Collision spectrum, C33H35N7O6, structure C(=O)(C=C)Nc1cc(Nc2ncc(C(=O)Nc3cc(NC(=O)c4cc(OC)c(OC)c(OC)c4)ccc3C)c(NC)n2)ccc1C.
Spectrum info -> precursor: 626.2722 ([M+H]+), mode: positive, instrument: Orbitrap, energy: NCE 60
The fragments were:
> 30 % | 82.0289, 109.0399, 241.1091 [C13H13N4O+]
5–30 % | 66.0340, 127.0505, 195.0658 [C10H11O4+], 229.1092, 310.1309 [C16H16N5O2+]
